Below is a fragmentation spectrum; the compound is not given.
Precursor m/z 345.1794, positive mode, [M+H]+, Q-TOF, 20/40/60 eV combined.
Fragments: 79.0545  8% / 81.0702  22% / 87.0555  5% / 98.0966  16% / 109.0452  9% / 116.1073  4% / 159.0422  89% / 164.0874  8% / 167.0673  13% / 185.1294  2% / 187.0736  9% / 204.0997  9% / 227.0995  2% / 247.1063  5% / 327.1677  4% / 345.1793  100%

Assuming [M+H]+, subtracting the adduct gives 345.1794 - 1.0073 = 344.1721 Da for the neutral.
For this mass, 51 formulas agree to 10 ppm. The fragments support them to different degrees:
C17H23F3N2O2 +2.8 ppm, 100%
C17H26F2N2OS -3.7 ppm, 97%
C16H25FN2O5 -7.6 ppm, 94%
Flag: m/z 185.1294 has no C17H26F2N2OS-derived formula; C17H23F3N2O2 gives C9H17N2O2+.
The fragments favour C17H23F3N2O2 (+2.8 ppm; RDBE 6).
Product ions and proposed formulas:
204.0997 C10H13F3N+, loss of C7H11NO2
187.0736 C10H10F3+, loss of C7H14N2O2
164.0874 C10H11FN+, loss of C7H13F2NO2
159.0422 C8H6F3+, loss of C9H18N2O2
109.0452 C7H6F+, loss of C10H18F2N2O2
98.0966 C6H12N+, loss of C11H12F3NO2
81.0702 C6H9+, loss of C11H15F3N2O2
The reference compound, CC(Cc1ccc(C(F)(F)F)cc1)NC(=O)NC1CCC(O)CC1, has the formula C17H23F3N2O2.
